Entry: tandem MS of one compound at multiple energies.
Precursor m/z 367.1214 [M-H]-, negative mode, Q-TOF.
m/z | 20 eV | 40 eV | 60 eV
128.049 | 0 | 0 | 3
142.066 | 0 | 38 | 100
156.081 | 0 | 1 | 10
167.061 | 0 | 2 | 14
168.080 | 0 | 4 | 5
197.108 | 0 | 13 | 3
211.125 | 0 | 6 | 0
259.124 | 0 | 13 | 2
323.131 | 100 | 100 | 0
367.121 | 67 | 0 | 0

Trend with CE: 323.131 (C20H20ClN2-) dominant early, 142.066 (C10H8N-) dominant late.
1. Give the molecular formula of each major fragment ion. 323.131 C20H20ClN2-; 259.124 C18H15N2-; 197.108 C13H13N2-; 142.066 C10H8N-
2. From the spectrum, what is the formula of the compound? C21H21ClN2O2
3. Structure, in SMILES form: O=C(O)c1cccc(Cl)c1CN1CCC(c2c[nH]c3ccccc23)CC1
